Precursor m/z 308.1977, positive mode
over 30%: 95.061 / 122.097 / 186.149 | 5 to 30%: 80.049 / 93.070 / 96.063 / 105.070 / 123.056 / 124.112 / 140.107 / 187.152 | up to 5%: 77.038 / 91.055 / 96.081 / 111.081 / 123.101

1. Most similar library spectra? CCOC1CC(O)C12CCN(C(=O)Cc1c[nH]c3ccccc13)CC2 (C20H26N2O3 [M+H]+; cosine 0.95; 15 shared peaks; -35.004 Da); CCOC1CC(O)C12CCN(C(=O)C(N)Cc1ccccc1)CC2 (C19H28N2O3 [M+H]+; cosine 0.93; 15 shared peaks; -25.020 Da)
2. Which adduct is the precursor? [M+H]+
3. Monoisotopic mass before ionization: 307.1896
4. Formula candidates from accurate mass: C13H26FN3O4 (-1.0 ppm), C16H25N3O3 (+2.7 ppm), C14H22FN7 (-5.4 ppm), C11H26ClN7O (+5.5 ppm); 14 CHNOPSFCl formulas within 10 ppm
5. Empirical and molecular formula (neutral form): C16H25N3O3
6. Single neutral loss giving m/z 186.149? C6H6N2O
7. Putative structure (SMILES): CCOC1CC(O)C12CCN(C(=O)Cc1cc(C)[nH]n1)CC2
8. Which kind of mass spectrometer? Bruker timsTOF Pro 2
9. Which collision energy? 40 eV
10. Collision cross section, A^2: 176.4
